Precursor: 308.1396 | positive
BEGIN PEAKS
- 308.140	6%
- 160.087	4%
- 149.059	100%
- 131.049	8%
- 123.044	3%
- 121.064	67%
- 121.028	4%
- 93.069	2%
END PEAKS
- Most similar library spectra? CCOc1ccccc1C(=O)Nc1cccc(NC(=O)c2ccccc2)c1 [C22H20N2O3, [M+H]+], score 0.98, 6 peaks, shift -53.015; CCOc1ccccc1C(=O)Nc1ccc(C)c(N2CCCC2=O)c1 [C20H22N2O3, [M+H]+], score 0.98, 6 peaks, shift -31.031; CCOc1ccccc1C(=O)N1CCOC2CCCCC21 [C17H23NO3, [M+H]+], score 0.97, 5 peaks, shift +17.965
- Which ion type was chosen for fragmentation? [M+H]+
- Formula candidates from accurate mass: C9H19FN7O2P (+0.4 ppm), C18H17N3O2 (+0.8 ppm), C13H20F3N3S (-2.2 ppm), C7H20ClF2N7O2 (-3.9 ppm); 16 CHNOPSFCl formulas within 5 ppm
- Which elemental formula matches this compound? C18H17N3O2
- What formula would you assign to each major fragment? 160.087 C9H10N3+, 149.059 C9H9O2+, 131.049 C9H7O+, 121.064 C8H9O+, 121.028 C7H5O2+
- What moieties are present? amide, benzene ring, pyrazole
- Annotated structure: CCOc1ccccc1C(=O)Nc1ccc(-c2ccn[nH]2)cc1
- Structure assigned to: 2-ethoxy-N-[4-(1H-pyrazol-3-yl)phenyl]benzamide
- Instrument: Orbitrap ID-X
- Collision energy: NCE 30
